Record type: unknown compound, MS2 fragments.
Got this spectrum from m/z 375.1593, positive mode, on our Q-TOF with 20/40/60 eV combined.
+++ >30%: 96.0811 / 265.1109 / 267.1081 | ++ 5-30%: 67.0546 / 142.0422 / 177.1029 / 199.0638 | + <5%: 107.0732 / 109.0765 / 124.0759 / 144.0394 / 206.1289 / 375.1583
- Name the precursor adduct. [M+H]+
- What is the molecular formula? C19H23ClN4O2
- Enter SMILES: Cc1ccc(NC(=O)CNC2(c3noc(C4CC4)n3)CCCC2)cc1Cl
